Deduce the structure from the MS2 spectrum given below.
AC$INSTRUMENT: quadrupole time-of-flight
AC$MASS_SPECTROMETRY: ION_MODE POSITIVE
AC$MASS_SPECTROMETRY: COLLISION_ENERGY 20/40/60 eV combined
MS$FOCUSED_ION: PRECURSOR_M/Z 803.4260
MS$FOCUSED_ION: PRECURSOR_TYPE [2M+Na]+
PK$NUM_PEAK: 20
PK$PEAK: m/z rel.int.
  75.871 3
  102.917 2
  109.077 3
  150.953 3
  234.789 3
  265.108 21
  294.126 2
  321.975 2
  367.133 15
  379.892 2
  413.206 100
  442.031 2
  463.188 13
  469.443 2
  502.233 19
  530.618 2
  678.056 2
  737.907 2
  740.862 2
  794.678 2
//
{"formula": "C22H26N6O", "smiles": "CC(C)(C)c1cc(NC(=O)N(Cc2ccncc2)C2CC2)n(-c2ccccn2)n1"}
